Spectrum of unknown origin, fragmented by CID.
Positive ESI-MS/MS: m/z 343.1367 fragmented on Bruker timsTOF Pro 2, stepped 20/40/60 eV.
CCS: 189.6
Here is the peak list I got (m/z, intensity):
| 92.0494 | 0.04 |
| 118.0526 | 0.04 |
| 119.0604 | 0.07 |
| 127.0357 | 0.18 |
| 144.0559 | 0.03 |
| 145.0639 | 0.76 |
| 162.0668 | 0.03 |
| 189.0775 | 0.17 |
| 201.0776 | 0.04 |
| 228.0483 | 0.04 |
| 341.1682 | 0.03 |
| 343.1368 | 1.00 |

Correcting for [M+H]+, the parent compound comes out at 343.1367 - 1.0073 = 342.1294 Da.
Got 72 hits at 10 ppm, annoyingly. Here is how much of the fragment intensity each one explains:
C18H16F2N4O +0.6 ppm, 95%
C13H22N6OS2 -0.7 ppm, 92%
C15H17F3N4O2 -2.7 ppm, 95%
Fragment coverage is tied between C18H16F2N4O and C15H17F3N4O2; the assignment is C18H16F2N4O (+0.6 ppm, RDBE 12).
Working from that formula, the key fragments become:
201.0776 C10H9N4O+, loss of C8H8F2
189.0775 C9H9N4O+, loss of C9H8F2
145.0639 C10H9O+, loss of C8H8F2N4
127.0357 C7H5F2+, loss of C11H12N4O
92.0494 C6H6N+, loss of C12H11F2N3O
Candidate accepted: Fc1cccc(F)c1CC(C)NC(=O)c1cccc(-n2cncn2)c1, C18H16F2N4O.
